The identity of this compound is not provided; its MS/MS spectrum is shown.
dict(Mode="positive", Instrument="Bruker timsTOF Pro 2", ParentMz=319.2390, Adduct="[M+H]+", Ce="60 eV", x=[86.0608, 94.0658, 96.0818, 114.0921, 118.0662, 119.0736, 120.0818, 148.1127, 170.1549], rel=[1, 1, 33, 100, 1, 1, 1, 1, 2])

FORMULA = C19H30N2O2
SMILES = CCc1ccc(NC(=O)C(C)N2CCC(OC(C)(C)C)C2)cc1
NAME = 2-[(3S)-3-(tert-butoxy)pyrrolidin-1-yl]-N-(4-ethylphenyl)propanamide
